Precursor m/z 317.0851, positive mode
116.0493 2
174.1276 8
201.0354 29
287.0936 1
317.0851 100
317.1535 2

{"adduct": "[M+H]+", "candidate_formulas": "C10H13F5N4S (-0.9 ppm), C18H12N4S (-1.4 ppm), C14H15ClF2N2O2 (-3.8 ppm), C12H14ClF5N2 (+4.0 ppm); 30 CHNOPSFCl formulas within 5 ppm", "formula": "C18H12N4S", "groups": "nitrile, thioether, benzene ring, pyridine", "smiles": "N#Cc1ccccc1CSc1nnc2ccc3ccccc3n12", "instrument": "Orbitrap ID-X", "collision_energy": "NCE 20%"}
